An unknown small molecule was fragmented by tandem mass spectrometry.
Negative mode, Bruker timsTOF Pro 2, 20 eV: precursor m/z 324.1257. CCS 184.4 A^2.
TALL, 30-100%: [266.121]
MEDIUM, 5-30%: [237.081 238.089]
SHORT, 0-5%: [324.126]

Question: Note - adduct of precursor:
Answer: [M-H]-
Question: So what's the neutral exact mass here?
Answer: 325.1326
Question: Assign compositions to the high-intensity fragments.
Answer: 266.121 C14H17FNO3-, 238.089 C12H13FNO3-, 237.081 C12H12FNO3-
Question: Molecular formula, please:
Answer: C16H20FNO5
Question: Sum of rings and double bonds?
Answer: 7
Question: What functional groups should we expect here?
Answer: carboxylic acid, amide, benzene ring, pyrrolidine
Question: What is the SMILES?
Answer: CCOc1cc(C(=O)N2CC(C)C(F)C2)ccc1OCC(=O)O
